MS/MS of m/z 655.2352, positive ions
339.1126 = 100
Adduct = [2M+Na]+
Formula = C17H17FN2O3
Instrument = Bruker timsTOF Pro 2
Collision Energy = 20 eV
Ccs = 246.8
